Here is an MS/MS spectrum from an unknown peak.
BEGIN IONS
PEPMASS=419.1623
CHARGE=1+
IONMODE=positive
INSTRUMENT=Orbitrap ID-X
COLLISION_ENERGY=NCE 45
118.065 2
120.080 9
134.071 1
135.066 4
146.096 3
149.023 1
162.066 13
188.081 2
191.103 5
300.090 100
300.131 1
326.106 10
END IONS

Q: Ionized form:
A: [M+H]+
Q: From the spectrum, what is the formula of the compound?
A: C24H23ClN4O
Q: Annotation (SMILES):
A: C1CN(c2ncc3c(n2)CC(c2cccc(Cl)c2)CC3=O)CCN1c1ccccc1
Q: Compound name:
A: 7-(3-chlorophenyl)-2-(4-phenyl-1-piperazinyl)-7,8-dihydro-6H-quinazolin-5-one
